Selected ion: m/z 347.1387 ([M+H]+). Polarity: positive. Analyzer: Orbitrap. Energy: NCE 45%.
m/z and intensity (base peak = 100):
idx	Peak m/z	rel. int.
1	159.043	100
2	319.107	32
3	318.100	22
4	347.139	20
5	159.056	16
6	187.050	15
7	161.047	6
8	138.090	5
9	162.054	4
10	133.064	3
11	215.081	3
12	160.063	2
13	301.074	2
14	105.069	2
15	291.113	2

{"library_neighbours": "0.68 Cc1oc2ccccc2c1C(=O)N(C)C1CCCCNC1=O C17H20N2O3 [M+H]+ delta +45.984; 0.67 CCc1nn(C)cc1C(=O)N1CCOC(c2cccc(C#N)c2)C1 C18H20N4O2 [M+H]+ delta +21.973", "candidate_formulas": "C21H18N2O3 (-0.9 ppm), C17H22F3O2P (+1.4 ppm), C15H19N6O2P (+2.1 ppm), C10H20F2N4O7 (+4.1 ppm), C14H23FN4OS2 (+4.9 ppm); 40 CHNOPSFCl formulas within 5 ppm", "formula": "C21H18N2O3", "rdbe": "14", "smiles": "CCOc1ccc(NC(=O)c2oc3ccccc3c2C)c2cccnc12"}
